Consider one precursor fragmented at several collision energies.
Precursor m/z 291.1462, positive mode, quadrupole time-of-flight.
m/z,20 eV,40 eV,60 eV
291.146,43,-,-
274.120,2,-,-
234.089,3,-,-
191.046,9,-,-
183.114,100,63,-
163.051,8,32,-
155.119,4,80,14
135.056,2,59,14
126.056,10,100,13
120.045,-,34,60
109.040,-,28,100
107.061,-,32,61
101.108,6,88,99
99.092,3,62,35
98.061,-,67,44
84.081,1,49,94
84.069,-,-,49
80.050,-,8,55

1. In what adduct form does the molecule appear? [M+H]+
2. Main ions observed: 163.051 C8H7N2O2+, 155.119 C8H15N2O+, 135.056 C7H7N2O+, 120.045 C7H6NO+, 109.040 C5H5N2O+, 107.061 C6H7N2+, 101.108 C5H13N2+, 99.092 C5H11N2+
3. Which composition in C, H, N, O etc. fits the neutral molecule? C14H18N4O3
4. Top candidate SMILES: CC1CNCCN1C(=O)CCc1nc(-c2ccoc2)no1
5. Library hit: 3-[3-(furan-3-yl)-1,2,4-oxadiazol-5-yl]-1-(2-methylpiperazin-1-yl)propan-1-one
